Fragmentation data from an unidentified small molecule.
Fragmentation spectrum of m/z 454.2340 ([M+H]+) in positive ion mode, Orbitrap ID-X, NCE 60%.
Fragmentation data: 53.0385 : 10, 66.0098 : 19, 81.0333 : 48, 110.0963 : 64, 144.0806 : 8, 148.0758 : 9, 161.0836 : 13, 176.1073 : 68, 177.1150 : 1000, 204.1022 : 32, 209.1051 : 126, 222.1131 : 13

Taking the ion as [M+H]+, the neutral mass is 454.2340 - 1.0073 = 453.2267 Da.
5 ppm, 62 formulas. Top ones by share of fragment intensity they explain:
C18H31N9O3S -0.7 ppm, 100%
C25H31N3O5 +0.8 ppm, 100%
C22H32FN3O6 -1.7 ppm, 100%
Tied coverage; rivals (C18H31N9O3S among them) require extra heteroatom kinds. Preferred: C25H31N3O5, +0.8 ppm, RDBE 12.
MS2 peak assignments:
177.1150 C11H15NO+, loss of C14H17N2O4
176.1073 C11H14NO+, loss of C14H18N2O4
Fragment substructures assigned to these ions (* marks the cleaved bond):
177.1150 *c1cc(OC)nc(C2CCCC2)c1
176.1073 *c1cc(OC)nc(C2CCCC2)c1
So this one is Cenerimod, C25H31N3O5, with SMILES CCc1cc(-c2noc(-c3cc(OC)nc(C4CCCC4)c3)n2)cc(C)c1OCC(O)CO.
